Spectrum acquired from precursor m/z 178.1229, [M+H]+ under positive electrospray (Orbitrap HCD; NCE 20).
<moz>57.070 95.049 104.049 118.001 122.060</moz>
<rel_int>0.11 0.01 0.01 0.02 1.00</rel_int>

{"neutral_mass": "177.1154", "formula": "C11H15NO", "groups": "benzene ring", "name": "n-tert-butyl-alpha-phenylnitrone", "smiles": "CC(C)(C)[N+]([O-])=Cc1ccccc1"}
